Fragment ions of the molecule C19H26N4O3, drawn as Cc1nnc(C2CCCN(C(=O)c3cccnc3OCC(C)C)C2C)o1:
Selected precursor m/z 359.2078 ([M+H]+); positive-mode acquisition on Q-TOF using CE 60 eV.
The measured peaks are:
Minor (below 5%):
140.1187 [C7H14N3+]
Intermediate (5-30%):
165.1032 [C9H13N2O+]
Dominant (above 30% of base peak):
94.0296 [C5H4NO+] 122.0245 [C6H4NO2+] 139.0876 [C7H11N2O+]
Ion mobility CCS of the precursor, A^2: 185.8
